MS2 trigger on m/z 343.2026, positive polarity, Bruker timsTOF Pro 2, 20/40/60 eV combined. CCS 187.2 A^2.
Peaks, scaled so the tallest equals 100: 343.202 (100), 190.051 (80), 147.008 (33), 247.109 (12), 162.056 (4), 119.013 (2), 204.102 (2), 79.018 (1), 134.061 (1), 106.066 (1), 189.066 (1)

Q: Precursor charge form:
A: [M+H]+
Q: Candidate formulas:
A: C18H31O4P (-2.0 ppm), C11H28FN6O3P (+2.5 ppm), C20H26N2O3 (+2.9 ppm), C16H32ClFO4 (-5.8 ppm); 39 CHNOPSFCl formulas within 10 ppm
Q: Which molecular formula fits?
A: C20H26N2O3
Q: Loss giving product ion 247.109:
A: C7H12
Q: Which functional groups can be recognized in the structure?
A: amide, lactam, benzene ring
Q: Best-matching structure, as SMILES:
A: C=CCN(CC1CCCCC1)C(=O)c1ccc2c(c1)C(=O)NCCO2
